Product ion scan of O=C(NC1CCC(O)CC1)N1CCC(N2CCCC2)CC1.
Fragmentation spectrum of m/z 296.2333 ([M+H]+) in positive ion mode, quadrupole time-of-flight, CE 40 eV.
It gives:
72.0819	8	C4H10N+
81.0709	6	C6H9+
84.0822	90	C5H10N+
97.0894	2	C6H11N+
98.0611	2	C5H8NO+
110.0613	3	C6H8NO+
110.0975	100	C7H12N+
112.0767	8	C6H10NO+
136.1132	7	C9H14N+
153.1030	74	C8H13N2O+
155.1555	18	C9H19N2+
181.1344	19	C10H17N2O+
296.2341	6	C16H30N3O2+
CCS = 174.2
